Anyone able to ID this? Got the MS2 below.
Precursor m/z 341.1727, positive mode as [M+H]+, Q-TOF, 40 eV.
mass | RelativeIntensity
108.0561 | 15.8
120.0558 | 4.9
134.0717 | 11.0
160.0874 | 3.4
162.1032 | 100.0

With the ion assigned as [M+H]+, the free molecule has mass 341.1727 - 1.0073 = 340.1654.
Taking C17H20N6O2 from the 50 candidates at 10 ppm (+1.9 ppm error, RDBE 11).
Going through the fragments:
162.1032 C9H12N3+, loss of C8H9N3O2
160.0874 C9H10N3+, loss of C8H11N3O2
134.0717 C7H8N3+, loss of C10H13N3O2
120.0558 C6H6N3+, loss of C11H15N3O2
108.0561 C5H6N3+, loss of C12H15N3O2
Everything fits CN(Cc1nc(-c2ccoc2)no1)C1CCCN(c2cccnn2)C1, a C17H20N6O2 molecule.
